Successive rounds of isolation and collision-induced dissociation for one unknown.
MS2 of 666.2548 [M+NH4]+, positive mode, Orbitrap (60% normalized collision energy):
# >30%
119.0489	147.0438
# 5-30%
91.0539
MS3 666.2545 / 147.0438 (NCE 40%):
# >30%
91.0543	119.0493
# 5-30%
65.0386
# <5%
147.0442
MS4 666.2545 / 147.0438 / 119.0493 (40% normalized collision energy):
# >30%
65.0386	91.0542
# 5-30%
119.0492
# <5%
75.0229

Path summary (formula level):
C35H40NO12+, minus C26H33NO10 gives C9H7O2+, minus CO gives C8H7O+
Anyone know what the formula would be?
C35H36O12
To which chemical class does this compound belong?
Hydroxycinnamic acids and derivatives
Name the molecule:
feroxin B
Molecular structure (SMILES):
O(CC1OC(OC2Cc3cc(O)cc(O)c3C(C)C2)C(O)C(O)C1OC(=O)C=Cc1ccc(O)cc1)C(=O)C=Cc1ccc(O)cc1
